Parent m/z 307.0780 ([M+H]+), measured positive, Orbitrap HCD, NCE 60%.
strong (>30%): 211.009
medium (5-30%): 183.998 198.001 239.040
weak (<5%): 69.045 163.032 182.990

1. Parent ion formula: C14H16ClN4S+
2. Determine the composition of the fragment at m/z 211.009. C9H8ClN2S+
3. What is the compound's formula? C14H15ClN4S
4. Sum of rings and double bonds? 9
5. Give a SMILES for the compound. Cc1cc(Cl)cc2sc(NCCCn3ccnc3)nc12
